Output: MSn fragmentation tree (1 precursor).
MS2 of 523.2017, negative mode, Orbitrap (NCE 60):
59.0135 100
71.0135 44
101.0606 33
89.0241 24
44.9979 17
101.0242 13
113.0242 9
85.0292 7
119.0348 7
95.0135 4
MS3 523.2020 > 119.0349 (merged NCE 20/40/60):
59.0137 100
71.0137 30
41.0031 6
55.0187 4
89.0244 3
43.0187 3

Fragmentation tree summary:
C22H35O14- -(C18H28O10)-> C4H7O4-
ADDUCT: [M+HCOO]-
FORMULA: C21H34O12
CLASS: Prenol lipids / Terpene glycosides
NAME: Kanokoside B
SMILES: CC(C)CC(=O)OC1OC=C(COC2OC(CO)C(O)C(O)C2O)C2CC(O)C(O)(CO)C12
MAIN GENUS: Viburnum
